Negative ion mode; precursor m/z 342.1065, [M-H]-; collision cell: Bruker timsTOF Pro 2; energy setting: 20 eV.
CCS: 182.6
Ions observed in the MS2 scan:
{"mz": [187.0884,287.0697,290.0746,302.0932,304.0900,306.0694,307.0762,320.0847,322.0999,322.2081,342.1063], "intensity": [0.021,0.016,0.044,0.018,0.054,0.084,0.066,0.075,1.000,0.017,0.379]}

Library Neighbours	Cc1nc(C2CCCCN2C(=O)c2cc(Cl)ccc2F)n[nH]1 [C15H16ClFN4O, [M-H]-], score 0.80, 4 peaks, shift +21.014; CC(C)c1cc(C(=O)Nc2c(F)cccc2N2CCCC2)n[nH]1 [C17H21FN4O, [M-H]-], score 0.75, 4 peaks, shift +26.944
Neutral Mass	343.1132
Formula	C18H15F2N3O2
Fragments	322.0999 C18H13FN3O2-; 307.0762 C17H10FN3O2-; 306.0694 C17H9FN3O2-
Smiles	COc1cccc(-c2nc(C(=O)Nc3ccc(F)cc3F)c(C)[nH]2)c1
Name	N-(2,4-difluorophenyl)-2-(3-methoxyphenyl)-5-methyl-1H-imidazole-4-carboxamide
